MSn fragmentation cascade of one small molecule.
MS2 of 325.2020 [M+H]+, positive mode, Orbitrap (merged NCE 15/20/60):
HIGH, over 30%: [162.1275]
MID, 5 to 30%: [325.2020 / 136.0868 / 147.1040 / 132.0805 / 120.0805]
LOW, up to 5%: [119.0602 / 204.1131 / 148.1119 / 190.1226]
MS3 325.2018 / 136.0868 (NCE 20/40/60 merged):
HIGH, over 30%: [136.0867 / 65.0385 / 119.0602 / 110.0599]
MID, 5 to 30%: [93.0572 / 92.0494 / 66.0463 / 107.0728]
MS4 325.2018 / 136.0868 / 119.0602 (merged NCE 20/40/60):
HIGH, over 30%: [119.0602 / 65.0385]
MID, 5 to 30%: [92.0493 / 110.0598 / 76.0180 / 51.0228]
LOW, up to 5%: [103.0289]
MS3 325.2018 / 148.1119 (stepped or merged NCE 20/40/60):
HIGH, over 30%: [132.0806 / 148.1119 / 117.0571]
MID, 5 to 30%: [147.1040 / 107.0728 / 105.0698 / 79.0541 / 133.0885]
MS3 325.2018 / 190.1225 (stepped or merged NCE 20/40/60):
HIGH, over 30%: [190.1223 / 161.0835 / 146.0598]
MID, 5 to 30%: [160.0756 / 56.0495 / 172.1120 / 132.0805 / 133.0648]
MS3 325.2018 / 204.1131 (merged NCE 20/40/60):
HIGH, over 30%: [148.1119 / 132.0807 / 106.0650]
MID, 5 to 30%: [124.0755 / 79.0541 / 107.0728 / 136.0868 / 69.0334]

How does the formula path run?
C19H25N4O+, minus C12H15NO gives C7H10N3+, minus H3N gives C7H7N2+
C19H25N4O+, minus C9H11N3O gives C10H14N+
C19H25N4O+, minus C7H9N3 gives C12H16NO+
C19H25N4O+, minus C8H11N gives C11H14N3O+
Formula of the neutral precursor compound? C19H24N4O. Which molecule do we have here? 2-(2,4-dimethylanilino)-N'-[(6-methyl-2-pyridinyl)methylene]butanohydrazide. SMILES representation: CCC(Nc1ccc(C)cc1C)C(=O)NN=Cc1cccc(C)n1.
